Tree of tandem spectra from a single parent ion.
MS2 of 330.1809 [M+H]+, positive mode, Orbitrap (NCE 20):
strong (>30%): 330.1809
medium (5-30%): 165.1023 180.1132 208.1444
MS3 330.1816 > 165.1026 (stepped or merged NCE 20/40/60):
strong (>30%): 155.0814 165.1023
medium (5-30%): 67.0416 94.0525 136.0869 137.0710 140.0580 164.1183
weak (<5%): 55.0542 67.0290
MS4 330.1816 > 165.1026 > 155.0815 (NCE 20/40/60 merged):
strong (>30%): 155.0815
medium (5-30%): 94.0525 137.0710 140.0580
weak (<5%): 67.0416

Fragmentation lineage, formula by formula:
C18H24N3O3+ -(C9H11NO2)-> C9H13N2O+
{"formula": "C18H23N3O3", "smiles": "CCn1nc(C(C)C)cc1C(=O)N1CCOc2cc(O)ccc2C1"}
